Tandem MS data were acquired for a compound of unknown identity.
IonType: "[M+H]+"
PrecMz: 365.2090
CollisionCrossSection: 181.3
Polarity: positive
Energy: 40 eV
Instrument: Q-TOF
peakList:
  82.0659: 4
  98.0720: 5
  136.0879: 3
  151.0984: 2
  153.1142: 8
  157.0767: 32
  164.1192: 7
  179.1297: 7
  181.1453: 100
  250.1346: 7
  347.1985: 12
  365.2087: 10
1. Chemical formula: C20H24N6O
2. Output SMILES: CCn1cnnc1C1CCN(C(=O)Cc2ccc(-n3cccn3)cc2)CC1
3. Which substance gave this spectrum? 1-[4-(4-ethyl-4H-1,2,4-triazol-3-yl)piperidin-1-yl]-2-[4-(1H-pyrazol-1-yl)phenyl]ethan-1-one
